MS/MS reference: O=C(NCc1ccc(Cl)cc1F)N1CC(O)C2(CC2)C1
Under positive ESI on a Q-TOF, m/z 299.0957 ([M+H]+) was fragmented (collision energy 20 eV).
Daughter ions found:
+++ (above 30% of base peak):
96.081 [C6H10N+]
++ (5-30%):
94.065 [C6H8N+]	281.085 [C14H15ClFN2O+]
+ (below 5%):
79.054 [C6H7+]	122.061	143.006 [C7H5ClF+]	299.096 [C14H17ClFN2O2+]
